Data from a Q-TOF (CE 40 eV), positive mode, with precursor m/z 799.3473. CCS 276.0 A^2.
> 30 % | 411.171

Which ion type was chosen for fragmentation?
[2M+Na]+
Give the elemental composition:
C24H24N2O3
Formula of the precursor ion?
C48H48N4NaO6+
